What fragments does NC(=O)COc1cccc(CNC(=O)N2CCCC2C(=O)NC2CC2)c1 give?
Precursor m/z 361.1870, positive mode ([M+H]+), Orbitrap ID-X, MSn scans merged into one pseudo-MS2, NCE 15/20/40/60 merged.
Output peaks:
TALL, above 30% of base peak: 70.0651; 155.1175. MEDIUM, 5-30%: 276.1342. SHORT, below 5%: 304.1291; 181.0969.
